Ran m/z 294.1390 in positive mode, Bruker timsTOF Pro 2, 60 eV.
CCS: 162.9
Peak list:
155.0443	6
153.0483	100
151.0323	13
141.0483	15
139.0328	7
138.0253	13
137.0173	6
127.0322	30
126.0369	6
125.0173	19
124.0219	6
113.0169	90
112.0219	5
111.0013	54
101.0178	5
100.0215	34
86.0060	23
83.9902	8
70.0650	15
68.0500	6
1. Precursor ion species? [M+H]+
2. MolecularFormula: C13H19N5OS
3. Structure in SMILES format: CCc1nc(CN2CCCN(c3nccs3)CC2)no1
